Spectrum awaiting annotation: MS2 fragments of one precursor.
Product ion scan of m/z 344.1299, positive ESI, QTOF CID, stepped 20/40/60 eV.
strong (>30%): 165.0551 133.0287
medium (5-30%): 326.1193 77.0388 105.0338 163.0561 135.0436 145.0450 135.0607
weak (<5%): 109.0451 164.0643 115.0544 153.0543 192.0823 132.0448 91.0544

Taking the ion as [M+H]+, the neutral mass is 344.1299 - 1.0073 = 343.1226 Da.
Formula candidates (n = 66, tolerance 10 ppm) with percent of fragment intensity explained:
C16H19F2NO5 -1.5 ppm, 86%
C19H18FNO4 +1.9 ppm, 95%
C14H19ClFN5O2 +4.4 ppm, 90%
C13H19FN5O3P +4.9 ppm, 88%
Formula C19H18FNO4 matches the most product ion signal (+1.9 ppm, 11 rings plus double bonds).
MS2 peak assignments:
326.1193 C19H17FNO3+, loss of water (H2O)
165.0551 C9H9O3+, loss of C10H10FNO
163.0561 C10H8FO+, loss of C9H11NO3
135.0436 C8H7O2+, loss of C11H12FNO2; methylenedioxybenzyl or methoxybenzoyl
133.0287 C8H5O2+, loss of C11H14FNO2
105.0338 C7H5O+, loss of C12H14FNO3; benzoyl
77.0388 C6H5+, loss of C13H14FNO4; phenyl
Suggested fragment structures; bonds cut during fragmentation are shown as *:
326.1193 *C(=O)c1cc(CNC(=O)C2CC2c2ccc(F)cc2)ccc1OC
165.0551 *Cc1ccc(OC)c(C(=O)O)c1
163.0561 *C(=O)C1CC1c1ccc(F)cc1
105.0338 *c1ccc(OC)c(*)c1
Verdict: 5-({[2-(4-fluorophenyl)cyclopropyl]formamido}methyl)-2-methoxybenzoic acid, formula C19H18FNO4, SMILES COc1ccc(CNC(=O)C2CC2c2ccc(F)cc2)cc1C(=O)O.
